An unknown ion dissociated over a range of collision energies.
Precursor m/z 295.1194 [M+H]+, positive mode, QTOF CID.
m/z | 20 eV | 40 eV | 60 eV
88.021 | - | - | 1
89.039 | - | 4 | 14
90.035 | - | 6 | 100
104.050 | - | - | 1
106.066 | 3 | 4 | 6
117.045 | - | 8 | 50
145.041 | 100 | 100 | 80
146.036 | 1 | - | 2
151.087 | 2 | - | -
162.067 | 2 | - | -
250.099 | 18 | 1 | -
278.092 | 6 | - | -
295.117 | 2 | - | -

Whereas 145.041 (C8H5N2O+) is the most intense fragment under gentle conditions, 90.035 (C6H4N+) prevails under harsh ones.
Question: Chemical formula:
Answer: C16H14N4O2
Question: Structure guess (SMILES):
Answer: NC(=O)Cc1ccc(NC(=O)c2n[nH]c3ccccc23)cc1
